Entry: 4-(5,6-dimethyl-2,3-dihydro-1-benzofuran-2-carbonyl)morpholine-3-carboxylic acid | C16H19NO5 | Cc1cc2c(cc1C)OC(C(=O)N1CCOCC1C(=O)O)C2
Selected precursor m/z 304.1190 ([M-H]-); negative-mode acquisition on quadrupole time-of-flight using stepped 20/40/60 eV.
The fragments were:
145.066; 6
147.081; 85
170.046; 13
173.061; 7
191.071; 100
260.130; 7
304.119; 8
